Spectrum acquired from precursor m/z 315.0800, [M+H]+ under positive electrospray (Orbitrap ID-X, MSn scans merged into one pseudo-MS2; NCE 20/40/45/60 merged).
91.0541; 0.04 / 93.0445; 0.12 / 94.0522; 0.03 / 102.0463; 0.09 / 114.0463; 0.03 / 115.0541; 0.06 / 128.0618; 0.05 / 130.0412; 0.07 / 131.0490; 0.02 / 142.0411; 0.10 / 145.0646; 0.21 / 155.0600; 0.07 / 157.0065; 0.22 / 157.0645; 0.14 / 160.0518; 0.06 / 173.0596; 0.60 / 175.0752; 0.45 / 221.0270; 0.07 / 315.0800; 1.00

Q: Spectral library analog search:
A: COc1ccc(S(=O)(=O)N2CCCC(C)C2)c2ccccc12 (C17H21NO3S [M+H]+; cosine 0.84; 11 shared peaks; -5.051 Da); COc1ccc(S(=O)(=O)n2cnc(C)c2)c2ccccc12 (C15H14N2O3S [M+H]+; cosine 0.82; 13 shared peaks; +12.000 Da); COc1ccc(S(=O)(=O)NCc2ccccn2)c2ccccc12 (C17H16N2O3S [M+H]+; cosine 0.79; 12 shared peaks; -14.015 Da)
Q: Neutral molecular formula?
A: C16H14N2O3S
Q: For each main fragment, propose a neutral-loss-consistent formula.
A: 221.0270 C11H9O3S+, 157.0645 C11H9O+, 157.0065 C5H5N2O2S+, 145.0646 C10H9O+, 142.0411 C10H6O+, 128.0618 C10H8+, 115.0541 C9H7+, 93.0445 C5H5N2+
Q: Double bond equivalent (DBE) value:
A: 11
Q: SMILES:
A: COc1ccc(S(=O)(=O)Nc2ccncc2)c2ccccc12
